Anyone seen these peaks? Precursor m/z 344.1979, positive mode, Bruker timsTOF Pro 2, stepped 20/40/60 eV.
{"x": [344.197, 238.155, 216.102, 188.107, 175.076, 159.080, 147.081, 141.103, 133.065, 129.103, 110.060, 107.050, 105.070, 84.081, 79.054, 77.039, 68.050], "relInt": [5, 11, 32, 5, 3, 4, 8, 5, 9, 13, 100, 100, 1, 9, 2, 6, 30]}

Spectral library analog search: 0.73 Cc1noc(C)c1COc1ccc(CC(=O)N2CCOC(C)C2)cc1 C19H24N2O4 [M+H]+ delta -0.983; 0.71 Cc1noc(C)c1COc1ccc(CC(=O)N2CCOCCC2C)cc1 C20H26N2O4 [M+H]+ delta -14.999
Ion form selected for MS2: [M+H]+
Which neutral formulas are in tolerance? C19H25N3O3 (+3.0 ppm), C15H29F3NO2P (+5.3 ppm), C14H25F4N3O2 (+6.8 ppm), C19H28ClF2N (+8.1 ppm); 39 CHNOPSFCl formulas within 10 ppm
Give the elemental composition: C19H25N3O3
Ion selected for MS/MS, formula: C19H26N3O3+
Which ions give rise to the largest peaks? 216.102 C13H14NO2+, 110.060 C6H8NO+, 107.050 C7H7O+
Output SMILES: Cc1noc(C)c1COc1ccc(CNC2CCCCNC2=O)cc1
